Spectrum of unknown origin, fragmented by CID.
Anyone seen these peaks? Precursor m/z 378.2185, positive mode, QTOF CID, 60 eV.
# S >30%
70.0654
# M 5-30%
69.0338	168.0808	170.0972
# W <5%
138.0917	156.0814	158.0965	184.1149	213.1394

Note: [M+H]+ assumed; M = 378.2185 - 1.0073 = 377.2112 Da.
43 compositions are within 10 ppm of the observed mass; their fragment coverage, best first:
C20H28FN3O3 -0.7 ppm, 99%
C23H27N3O2 +2.4 ppm, 99%
C16H24FN9O +6.5 ppm, 99%
Candidate C23H27N3O2 preferred (+2.4 ppm, RDBE 12); candidates such as C20H28FN3O3 achieve the same coverage only with more heteroatom kinds.
My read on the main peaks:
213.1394 C14H17N2+, loss of C9H11NO2
170.0972 C12H12N+, loss of C11H16N2O2
168.0808 C12H10N+, loss of C11H18N2O2
156.0814 C11H10N+, loss of C12H18N2O2
138.0917 C8H12NO+, loss of C15H16N2O
70.0654 C4H8N+, loss of C19H20N2O2; pyrrolinium (proline/pyrrolidine immonium)
69.0338 C4H5O+, loss of C19H23N3O
Cleavage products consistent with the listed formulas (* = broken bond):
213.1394 *N1CCC(c2cccc3cnccc23)CC1
138.0917 *C1CCCN1C(=O)C1CC1
70.0654 *C1CCCN1*
69.0338 *C(=O)C1CC1
The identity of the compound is O=C(C1CCCN1C(=O)C1CC1)N1CCC(c2cccc3cnccc23)CC1, formula C23H27N3O2.
